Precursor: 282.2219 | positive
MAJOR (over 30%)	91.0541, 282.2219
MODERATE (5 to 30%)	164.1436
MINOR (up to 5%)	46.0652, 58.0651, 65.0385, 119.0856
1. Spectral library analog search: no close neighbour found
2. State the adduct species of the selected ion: [M+H]+
3. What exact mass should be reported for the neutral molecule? 281.2143
4. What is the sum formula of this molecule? C20H27N
5. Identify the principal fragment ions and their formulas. 164.1436 C11H18N+, 91.0541 C7H7+
6. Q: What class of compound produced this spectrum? Phenylpropylamines
7. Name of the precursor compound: Alverine
8. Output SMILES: CCN(CCCc1ccccc1)CCCc1ccccc1
9. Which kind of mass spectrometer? Orbitrap ID-X
10. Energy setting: stepped or merged NCE 20/45/60
